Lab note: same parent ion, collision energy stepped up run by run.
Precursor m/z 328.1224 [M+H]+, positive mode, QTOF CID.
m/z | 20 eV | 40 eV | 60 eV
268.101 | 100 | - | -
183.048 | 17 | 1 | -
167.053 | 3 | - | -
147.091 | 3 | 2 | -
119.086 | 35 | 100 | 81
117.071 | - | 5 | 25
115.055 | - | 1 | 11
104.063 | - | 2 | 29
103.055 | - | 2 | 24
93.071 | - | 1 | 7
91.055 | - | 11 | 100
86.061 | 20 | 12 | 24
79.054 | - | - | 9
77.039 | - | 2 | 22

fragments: 268.101 C13H18NO3S+, 183.048 C9H11O2S+, 119.086 C9H11+, 117.071 C9H9+, 104.063 C8H8+, 103.055 C8H7+, 86.061 C4H8NO+, 77.039 C6H5+
formula: C15H21NO5S
smiles: Cc1cc(C)c(S(=O)(=O)N2CCOCC2CC(=O)O)c(C)c1
